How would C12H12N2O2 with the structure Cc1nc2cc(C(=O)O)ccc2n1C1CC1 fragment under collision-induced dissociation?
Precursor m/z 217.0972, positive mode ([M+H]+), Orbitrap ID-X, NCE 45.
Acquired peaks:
(41.038 65) <C3H5+>,(92.049 7),(103.054 8),(130.065 13),(131.060 12) <C8H7N2+>,(132.068 53) <C8H8N2+>,(133.076 30) <C8H9N2+>,(145.076 74) <C9H9N2+>,(159.055 100) <C9H7N2O+>,(171.092 25) <C11H11N2+>,(173.107 45) <C11H13N2+>,(175.050 9) <C9H7N2O2+>,(176.058 53) <C9H8N2O2+>,(177.066 58) <C9H9N2O2+>,(189.066 12) <C10H9N2O2+>,(217.097 85) <C12H13N2O2+>.
